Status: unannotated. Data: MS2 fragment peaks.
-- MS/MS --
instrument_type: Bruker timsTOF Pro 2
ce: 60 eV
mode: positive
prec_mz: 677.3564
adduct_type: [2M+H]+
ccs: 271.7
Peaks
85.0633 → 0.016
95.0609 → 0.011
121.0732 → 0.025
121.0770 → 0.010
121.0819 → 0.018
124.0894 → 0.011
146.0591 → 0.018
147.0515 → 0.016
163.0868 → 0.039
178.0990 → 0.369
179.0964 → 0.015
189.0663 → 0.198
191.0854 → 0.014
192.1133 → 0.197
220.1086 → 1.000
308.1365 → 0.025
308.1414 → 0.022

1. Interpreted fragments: 220.1086 C11H14N3O2+, 192.1133 C10H14N3O+, 189.0663 C10H9N2O2+, 178.0990 C9H12N3O+, 163.0868 C9H11N2O+
2. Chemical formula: C19H22N4O2
3. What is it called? 5-(2,3-dihydro-1H-isoindole-2-carbonyl)-1-methyl-6-(1-methyl-1H-pyrazol-4-yl)piperidin-2-one
4. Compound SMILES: CN1C(=O)CCC(C(=O)N2Cc3ccccc3C2)C1c1cnn(C)c1
